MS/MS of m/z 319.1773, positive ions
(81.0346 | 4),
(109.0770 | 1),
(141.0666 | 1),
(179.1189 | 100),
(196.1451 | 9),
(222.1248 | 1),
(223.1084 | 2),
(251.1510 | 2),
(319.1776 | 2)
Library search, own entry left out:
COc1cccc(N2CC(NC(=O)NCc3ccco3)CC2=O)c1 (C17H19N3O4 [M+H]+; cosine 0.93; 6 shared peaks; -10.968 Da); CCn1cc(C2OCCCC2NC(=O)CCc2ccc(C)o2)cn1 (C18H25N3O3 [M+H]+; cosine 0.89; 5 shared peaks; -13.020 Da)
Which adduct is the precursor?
[M+H]+
Formula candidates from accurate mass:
C16H22N4O3 (+2.6 ppm), C14H24F2N4S (+3.3 ppm), C10H24F2N4O5 (-4.6 ppm), C16H22F4N2 (-5.9 ppm); 23 CHNOPSFCl formulas within 10 ppm
Best-fit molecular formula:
C16H22N4O3
How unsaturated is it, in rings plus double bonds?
8
Structural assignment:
CCn1cc(C2OCCCC2NC(=O)NCc2ccco2)cn1
Instrument:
Bruker timsTOF Pro 2
CE:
20 eV
CCS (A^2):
168.4
